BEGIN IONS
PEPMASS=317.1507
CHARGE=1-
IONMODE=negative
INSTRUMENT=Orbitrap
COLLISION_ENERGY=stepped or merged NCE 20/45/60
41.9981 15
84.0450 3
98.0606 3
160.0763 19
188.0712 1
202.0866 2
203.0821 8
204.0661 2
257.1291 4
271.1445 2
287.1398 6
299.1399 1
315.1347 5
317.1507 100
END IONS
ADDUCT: [M-H]-
FORMULA: C17H22N2O4
SMILES: c1ccc(C(=O)NC2(CO)CCOCC2)cc1N1CCCC1=O
